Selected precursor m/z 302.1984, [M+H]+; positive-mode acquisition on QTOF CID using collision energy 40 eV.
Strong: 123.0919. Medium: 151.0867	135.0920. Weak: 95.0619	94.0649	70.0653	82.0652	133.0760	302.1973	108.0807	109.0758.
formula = C16H23N5O
groups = amide, pyrrolidine, pyrazole
name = 1-[2-(1-methyl-1H-pyrazol-4-yl)pyrrolidin-1-yl]-2-(1,3,5-trimethyl-1H-pyrazol-4-yl)ethan-1-one
smiles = Cc1nn(C)c(C)c1CC(=O)N1CCCC1c1cnn(C)c1
